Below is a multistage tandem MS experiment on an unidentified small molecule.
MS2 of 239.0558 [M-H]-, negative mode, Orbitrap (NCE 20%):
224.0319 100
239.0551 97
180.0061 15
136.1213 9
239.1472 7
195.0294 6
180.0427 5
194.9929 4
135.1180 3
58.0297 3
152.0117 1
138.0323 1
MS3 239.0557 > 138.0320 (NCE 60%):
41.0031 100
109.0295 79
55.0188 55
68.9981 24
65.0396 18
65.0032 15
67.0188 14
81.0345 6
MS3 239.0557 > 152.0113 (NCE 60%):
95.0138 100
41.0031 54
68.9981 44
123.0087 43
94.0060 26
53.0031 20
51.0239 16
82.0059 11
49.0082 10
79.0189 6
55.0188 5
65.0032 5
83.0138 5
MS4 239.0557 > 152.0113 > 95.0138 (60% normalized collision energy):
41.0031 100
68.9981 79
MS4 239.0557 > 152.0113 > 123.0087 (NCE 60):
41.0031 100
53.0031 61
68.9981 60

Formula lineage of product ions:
C11H11O6- -(C4H5O3)-> C7H6O3-
C11H11O6- -(C4H7O2)-> C7H4O4- -(C2HO2)-> C5H3O2-
C11H11O6- -(C4H7O2)-> C7H4O4- -(CHO)-> C6H3O3-
Q: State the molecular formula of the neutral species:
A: C11H12O6
Q: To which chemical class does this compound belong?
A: Benzenoids > Benzene and substituted derivatives > Benzoic acids and derivatives
Q: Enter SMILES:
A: Oc1cc2c(c(O)c1OC)C(C(C)O)OC2=O
